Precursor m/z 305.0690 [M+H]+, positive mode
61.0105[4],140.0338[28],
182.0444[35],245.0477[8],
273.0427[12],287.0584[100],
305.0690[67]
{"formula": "C15H13ClN2O3", "precursor_ion": "C15H14ClN2O3+", "fragments": "287.0584 C15H12ClN2O2+, 273.0427 C14H10ClN2O2+, 245.0477 C13H10ClN2O+", "smiles": "O=C(Nc1ccc(C)c(Cl)c1)c1cccc(C(=O)OC)n1", "instrument": "Orbitrap ID-X", "collision_energy": "20% (normalized)"}
